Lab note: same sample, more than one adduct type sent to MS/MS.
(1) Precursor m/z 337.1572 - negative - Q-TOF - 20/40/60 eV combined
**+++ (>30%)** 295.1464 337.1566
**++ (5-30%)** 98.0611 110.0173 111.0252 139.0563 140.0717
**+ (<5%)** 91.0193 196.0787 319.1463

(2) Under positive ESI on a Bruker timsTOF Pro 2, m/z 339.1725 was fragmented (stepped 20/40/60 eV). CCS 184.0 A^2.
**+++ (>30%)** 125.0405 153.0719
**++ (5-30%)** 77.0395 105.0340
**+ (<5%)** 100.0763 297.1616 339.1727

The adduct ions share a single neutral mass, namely 338.1645 from 337.1572 as [M-H]-, 338.1652 from 339.1725 as [M+H]+.
What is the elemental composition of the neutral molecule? C17H23FN2O4. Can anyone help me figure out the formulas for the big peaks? from the [M-H]- precursor, 295.1464 C15H20FN2O3-; 140.0717 C7H10NO2-; 139.0563 C8H8FO-; 111.0252 C6H4FO-; 110.0173 C6H3FO-. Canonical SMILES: CCOc1ccc(CNC(=O)C2(O)CCCN(C(C)=O)C2)cc1F.
